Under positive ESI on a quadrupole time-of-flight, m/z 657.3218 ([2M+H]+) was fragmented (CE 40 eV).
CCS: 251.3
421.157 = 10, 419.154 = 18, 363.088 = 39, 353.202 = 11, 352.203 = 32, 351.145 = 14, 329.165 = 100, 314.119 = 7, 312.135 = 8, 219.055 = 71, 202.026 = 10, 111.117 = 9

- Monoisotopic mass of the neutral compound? 328.1569
- Molecular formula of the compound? C14H24N4O3S
- Proposed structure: CC(C1CCCCC1)N(C)C(=O)Cn1cc(S(N)(=O)=O)cn1
